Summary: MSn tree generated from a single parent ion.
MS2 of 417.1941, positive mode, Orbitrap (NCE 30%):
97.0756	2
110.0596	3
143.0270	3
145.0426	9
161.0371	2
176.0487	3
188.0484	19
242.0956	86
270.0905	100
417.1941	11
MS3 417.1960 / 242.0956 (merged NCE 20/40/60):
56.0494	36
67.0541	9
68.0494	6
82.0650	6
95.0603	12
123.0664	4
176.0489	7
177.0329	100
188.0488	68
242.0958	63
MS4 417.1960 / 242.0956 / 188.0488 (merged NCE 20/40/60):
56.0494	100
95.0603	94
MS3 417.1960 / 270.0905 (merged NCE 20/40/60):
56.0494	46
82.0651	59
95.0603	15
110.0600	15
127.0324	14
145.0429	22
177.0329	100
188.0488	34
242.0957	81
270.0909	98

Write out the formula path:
C21H29N4O3S+, minus C11H13NO gives C10H16N3O2S+, minus C4H6 gives C6H10N3O2S+
C21H29N4O3S+, minus C10H13N gives C11H16N3O3S+
- Precursor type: [M+H]+
- Top-ranked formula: C21H28N4O3S
- What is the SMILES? CCn1cnc(S(=O)(=O)N2CCC(C(=O)Nc3cccc4c3CCCC4)CC2)c1
